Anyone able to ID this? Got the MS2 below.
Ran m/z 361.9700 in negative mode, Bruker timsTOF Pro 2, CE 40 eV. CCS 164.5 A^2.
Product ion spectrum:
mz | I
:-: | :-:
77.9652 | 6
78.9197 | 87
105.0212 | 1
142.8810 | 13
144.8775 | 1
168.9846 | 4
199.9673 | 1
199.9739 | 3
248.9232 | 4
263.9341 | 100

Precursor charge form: [M-H]-
Which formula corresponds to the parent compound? C12H14BrNO5S
Resolved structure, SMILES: C1(NS(=O)(=O)c2cc(OC)ccc2Br)CC(C(=O)O)C1
